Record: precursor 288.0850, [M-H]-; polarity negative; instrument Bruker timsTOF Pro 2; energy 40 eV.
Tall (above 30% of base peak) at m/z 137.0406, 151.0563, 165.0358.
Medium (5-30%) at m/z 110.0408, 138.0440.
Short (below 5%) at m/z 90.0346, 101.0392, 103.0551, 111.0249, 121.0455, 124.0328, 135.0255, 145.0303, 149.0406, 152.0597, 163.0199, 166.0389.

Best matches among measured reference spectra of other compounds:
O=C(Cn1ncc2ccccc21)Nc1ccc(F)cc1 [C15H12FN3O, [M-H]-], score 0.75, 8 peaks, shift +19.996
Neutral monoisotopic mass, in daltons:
289.0914
Elemental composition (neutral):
C16H13F2NO2
Key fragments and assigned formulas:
165.0358 C9H6FO2-; 151.0563 C9H8FO-; 137.0406 C8H6FO-
Unsaturation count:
10
Propose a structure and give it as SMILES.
c1ccc(F)cc1NC(=O)C1COc2ccc(F)cc2C1
What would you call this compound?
6-fluoro-N-(3-fluorophenyl)-3,4-dihydro-2H-1-benzopyran-3-carboxamide
